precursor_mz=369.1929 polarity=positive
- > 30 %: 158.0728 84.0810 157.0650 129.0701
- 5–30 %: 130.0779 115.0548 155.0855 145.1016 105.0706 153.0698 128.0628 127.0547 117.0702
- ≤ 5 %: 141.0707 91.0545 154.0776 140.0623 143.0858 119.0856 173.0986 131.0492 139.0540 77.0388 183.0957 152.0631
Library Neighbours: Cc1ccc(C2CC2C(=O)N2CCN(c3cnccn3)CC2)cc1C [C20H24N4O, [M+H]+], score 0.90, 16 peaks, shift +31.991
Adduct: [M+H]+
Candidate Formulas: C13H30ClN6O2P (0.0 ppm), C20H24N4O3 (+2.1 ppm), C17H31ClF2N2S (-2.3 ppm); 59 CHNOPSFCl formulas within 10 ppm
Formula: C20H24N4O3
Smiles: C1(C(=O)N2CCCC(n3cc(C(=O)O)nn3)C2)CC1c1ccc(C)c(C)c1
Instrument: Bruker timsTOF Pro 2
Collision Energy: 60 eV
Ccs: 197.4
